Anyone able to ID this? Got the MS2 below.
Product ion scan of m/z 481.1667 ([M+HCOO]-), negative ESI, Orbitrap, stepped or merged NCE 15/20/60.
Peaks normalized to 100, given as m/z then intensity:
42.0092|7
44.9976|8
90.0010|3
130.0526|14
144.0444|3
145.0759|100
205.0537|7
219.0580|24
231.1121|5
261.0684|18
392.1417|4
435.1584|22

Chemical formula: C22H24N6O2S. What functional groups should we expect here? amide; methoxy; thioether; benzene ring; indole. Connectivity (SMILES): CCc1ccccc1-n1nnnc1SCC(=O)NCCc1c[nH]c2cc(OC)ccc12. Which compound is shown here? 2-[1-(2-ethylphenyl)tetrazol-5-yl]sulfanyl-N-[2-(6-methoxy-1H-indol-3-yl)ethyl]acetamide.
